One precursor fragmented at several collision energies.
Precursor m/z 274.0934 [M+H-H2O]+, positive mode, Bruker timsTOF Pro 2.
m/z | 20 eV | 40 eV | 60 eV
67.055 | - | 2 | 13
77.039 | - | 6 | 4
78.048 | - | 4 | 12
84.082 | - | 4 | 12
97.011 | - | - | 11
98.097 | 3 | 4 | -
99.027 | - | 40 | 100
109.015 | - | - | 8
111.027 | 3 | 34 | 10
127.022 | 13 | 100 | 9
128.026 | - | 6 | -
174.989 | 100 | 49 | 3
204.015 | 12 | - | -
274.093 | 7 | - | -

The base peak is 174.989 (C6H7O2S2+) when the collision energy is low and 99.027 (C5H7S+) when it is high.
Formula: C12H21NO3S2
Smiles: CCC(C)C(O)CNS(=O)(=O)c1cc(C)c(C)s1
Name: N-(2-hydroxy-3-methylpentyl)-4,5-dimethylthiophene-2-sulfonamide
